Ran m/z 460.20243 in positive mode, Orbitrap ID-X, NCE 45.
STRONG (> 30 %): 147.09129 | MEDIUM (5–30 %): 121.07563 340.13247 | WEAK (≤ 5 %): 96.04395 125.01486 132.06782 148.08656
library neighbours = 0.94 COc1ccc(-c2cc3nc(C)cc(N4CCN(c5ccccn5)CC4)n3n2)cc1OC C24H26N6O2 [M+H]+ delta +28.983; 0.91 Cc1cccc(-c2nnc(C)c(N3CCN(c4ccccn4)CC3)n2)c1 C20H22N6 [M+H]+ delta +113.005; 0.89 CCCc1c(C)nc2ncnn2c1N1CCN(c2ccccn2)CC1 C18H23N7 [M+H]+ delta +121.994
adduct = [M+H]+
candidate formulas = C18H28F2N7O3P (-1.7 ppm), C25H26ClN7 (+2.9 ppm), C14H33N7O6S2 (+3.9 ppm); 89 CHNOPSFCl formulas within 5 ppm
formula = C25H26ClN7
fragments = 340.13247 C18H19ClN5+; 148.08656 C8H10N3+; 147.09129 C9H11N2+; 121.07563 C7H9N2+
class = Diazinanes / Piperazines
name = 1-{2-[(4-CHLOROPHENYL)METHYL]-5H,6H,7H,8H-[1,2,4]TRIAZOLO[3,2-B]QUINAZOLIN-9-YL}-4-(PYRIDIN-2-YL)PIPERAZINE
smiles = Clc1ccc(Cc2nc3nc4c(c(N5CCN(c6ccccn6)CC5)n3n2)CCCC4)cc1
